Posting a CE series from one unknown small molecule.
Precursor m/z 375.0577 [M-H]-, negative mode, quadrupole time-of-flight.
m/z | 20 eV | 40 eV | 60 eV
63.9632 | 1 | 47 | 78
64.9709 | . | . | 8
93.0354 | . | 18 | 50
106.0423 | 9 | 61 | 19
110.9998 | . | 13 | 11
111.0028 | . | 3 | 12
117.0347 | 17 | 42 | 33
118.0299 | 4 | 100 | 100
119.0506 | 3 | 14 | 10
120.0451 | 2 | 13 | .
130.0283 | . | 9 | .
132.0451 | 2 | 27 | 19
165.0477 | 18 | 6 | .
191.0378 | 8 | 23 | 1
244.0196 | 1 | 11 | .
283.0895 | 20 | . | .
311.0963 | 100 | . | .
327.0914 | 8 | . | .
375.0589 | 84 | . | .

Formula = C18H17ClN2O3S
Smiles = O=S(=O)(Cc1noc2ccccc12)NC(c1ccc(Cl)cc1)C1CC1
